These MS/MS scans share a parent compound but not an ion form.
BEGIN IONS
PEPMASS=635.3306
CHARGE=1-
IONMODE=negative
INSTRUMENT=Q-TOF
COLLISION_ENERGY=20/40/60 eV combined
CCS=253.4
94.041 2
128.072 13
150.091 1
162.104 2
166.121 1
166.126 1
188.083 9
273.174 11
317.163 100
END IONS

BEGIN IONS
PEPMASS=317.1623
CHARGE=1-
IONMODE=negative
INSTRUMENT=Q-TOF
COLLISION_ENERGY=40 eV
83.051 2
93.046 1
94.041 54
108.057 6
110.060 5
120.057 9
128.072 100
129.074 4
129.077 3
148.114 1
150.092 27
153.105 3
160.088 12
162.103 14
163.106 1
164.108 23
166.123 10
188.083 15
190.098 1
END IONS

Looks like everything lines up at 318.1689 from 635.3306 as [2M-H]-; 318.1696 from 317.1623 as [M-H]- neutral.
formula: C16H22N4O3
fragments: from the [M-H]- precursor, 188.083 C10H10N3O-, 164.108 C10H14NO-, 150.092 C9H12NO-, 128.072 C6H10NO2-, 94.041 C4H4N3-
smiles: O=C(O)C1CCCCN1C(=O)C1CCN(c2cnccn2)CC1
